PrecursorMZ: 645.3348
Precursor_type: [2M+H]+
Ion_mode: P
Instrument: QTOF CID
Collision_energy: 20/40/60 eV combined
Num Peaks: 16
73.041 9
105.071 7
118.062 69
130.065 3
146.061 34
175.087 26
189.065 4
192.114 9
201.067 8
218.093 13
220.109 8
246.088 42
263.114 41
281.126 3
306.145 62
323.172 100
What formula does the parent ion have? C30H45N8O8+
Identify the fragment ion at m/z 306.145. C15H20N3O4+
Deduce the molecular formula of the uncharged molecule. C15H22N4O4
What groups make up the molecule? amide, urea, benzene ring
What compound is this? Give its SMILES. CC(C)OCc1cccc(CNC(=O)NC(C(N)=O)C(N)=O)c1
